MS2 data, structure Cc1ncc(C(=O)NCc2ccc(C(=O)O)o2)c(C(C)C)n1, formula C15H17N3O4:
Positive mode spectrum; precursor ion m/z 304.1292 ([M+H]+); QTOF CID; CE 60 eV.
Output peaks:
above 30% of base peak: 79.0188 [C5H3O+] / 94.0658 / 97.0292 [C5H5O2+] / 125.0239 [C6H5O3+] / 133.0771 [C8H9N2+]
5-30%: 80.0503 [C5H6N+] / 81.0577 [C5H7N+] / 96.0822 / 121.0766 [C7H9N2+] / 122.0608 / 123.0562 [C6H7N2O+] / 137.0717 / 145.0773 [C9H9N2+] / 147.0561 [C8H7N2O+] / 163.0872 [C9H11N2O+] / 164.0830 [C8H10N3O+]
